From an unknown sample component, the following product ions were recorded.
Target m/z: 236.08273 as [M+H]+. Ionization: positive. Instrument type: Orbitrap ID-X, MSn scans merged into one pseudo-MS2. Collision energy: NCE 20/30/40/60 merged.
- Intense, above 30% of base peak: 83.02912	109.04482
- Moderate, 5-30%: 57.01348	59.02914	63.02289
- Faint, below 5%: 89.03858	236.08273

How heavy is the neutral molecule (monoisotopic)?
235.0757
Peak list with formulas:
109.04482 C7H6F+, 89.03858 C7H5+
Which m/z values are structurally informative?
109.04482 = fluorobenzyl
Formula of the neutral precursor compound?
C11H10FN3O2
Structure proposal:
Cc1c(C(=O)O)nnn1Cc1ccc(F)cc1
